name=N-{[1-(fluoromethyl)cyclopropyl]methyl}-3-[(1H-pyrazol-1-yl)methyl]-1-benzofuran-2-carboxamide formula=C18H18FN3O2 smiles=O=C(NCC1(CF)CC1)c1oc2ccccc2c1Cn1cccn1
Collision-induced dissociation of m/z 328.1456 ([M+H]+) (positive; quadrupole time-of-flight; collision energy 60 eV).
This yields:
big peaks [above 30% of base peak]: 91.0547,103.0548,119.0499,131.0499,146.0611,159.0450,174.0561 | mid-size peaks [5-30%]: 77.0393,102.0470,115.0549,128.0627,132.0485,141.0710,156.0453,169.0665,170.0600
Collision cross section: 176.8
